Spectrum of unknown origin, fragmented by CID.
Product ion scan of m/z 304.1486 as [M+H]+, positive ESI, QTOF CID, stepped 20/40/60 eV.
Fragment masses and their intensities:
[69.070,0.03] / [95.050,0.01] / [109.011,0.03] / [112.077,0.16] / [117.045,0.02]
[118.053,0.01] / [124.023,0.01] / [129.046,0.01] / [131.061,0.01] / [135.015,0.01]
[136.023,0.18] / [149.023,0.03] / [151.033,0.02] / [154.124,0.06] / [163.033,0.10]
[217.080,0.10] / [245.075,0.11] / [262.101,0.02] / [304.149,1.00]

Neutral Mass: 303.1405
Precursor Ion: C16H22N3OS+
Fragments: 245.075 C13H13N2OS+; 136.023 C7H6NS+; 112.077 C6H10NO+
Formula: C16H21N3OS
Rdbe: 8
Groups: amide; aniline nitrogen; benzene ring; piperidine
Smiles: CC(C)NC(=O)C1CCN(c2snc3ccccc23)CC1
